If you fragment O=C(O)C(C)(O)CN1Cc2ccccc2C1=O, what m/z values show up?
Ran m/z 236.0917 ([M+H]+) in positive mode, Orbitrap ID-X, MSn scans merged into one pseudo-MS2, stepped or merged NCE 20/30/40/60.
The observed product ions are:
# major [> 30 %]
190.0862 [C11H12NO2+]
# moderate [5–30 %]
91.0541 [C7H7+], 103.0541 [C8H7+], 116.0494 [C8H6N+], 118.0412 [C8H6O+], 118.0650 [C8H8N+], 119.0490 [C8H7O+], 130.0650 [C9H8N+], 134.0599 [C8H8NO+], 146.0600 [C9H8NO+], 147.0678 [C9H9NO+], 148.0756 [C9H10NO+], 172.0757 [C11H10NO+], 236.0917 [C12H14NO4+]
# minor [≤ 5 %]
132.0443 [C8H6NO+], 144.0807 [C10H10N+]
